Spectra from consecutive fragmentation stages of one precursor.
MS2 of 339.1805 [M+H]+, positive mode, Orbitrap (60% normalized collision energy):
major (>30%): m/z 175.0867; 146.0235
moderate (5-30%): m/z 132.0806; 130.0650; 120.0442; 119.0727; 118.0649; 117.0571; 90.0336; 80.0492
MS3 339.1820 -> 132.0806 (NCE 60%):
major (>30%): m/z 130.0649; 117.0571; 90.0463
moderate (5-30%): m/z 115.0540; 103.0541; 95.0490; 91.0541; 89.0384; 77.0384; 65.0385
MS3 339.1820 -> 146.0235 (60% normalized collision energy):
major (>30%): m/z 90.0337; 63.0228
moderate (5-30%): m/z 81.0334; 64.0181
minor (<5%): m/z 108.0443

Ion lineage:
C19H23N4O2+ -(C10H13N3O2)-> C9H10N+
C19H23N4O2+ -(C11H19N3)-> C8H4NO2+
Question: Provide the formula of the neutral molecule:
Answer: C19H22N4O2
Question: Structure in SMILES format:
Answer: C1(c2cccnc2)CCCN1C(=O)Nc1ccc(C(=O)NCC)cc1
